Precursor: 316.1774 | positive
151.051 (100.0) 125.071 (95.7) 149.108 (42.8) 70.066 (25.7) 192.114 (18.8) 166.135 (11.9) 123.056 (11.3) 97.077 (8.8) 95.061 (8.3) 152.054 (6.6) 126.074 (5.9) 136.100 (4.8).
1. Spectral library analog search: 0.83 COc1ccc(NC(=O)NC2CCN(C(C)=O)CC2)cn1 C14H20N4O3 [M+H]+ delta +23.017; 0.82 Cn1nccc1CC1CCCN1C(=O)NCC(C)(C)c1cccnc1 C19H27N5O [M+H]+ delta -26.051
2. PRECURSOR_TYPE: [M+H]+
3. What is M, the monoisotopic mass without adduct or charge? 315.1695
4. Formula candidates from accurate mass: C16H21N5O2 (+1.9 ppm), C13H27F2NO3S (+6.8 ppm), C12H27ClFN3O3 (-7.5 ppm); 24 CHNOPSFCl formulas within 10 ppm
5. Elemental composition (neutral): C16H21N5O2
6. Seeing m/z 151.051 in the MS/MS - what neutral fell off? C9H15N3
7. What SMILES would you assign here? Cc1n[nH]c(C)c1C1CCCN1C(=O)Nc1cccn(C)c1=O
8. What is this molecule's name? 2-(3,5-dimethyl-1H-pyrazol-4-yl)-N-(1-methyl-2-oxo-1,2-dihydropyridin-3-yl)pyrrolidine-1-carboxamide
9. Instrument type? Bruker timsTOF Pro 2
10. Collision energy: 40 eV
11. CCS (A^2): 171.3
